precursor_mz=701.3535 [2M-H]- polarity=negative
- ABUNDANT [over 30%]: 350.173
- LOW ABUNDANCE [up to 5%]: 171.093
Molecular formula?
C18H21N7O
MS2 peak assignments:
350.173 C18H20N7O-
What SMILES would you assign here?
Cc1cc(C)n(-c2ccc(C(=O)N3CCCC(c4nnn[nH]4)C3)cc2)n1
Instrument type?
Bruker timsTOF Pro 2
Collision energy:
20/40/60 eV combined
Collision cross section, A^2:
259.9
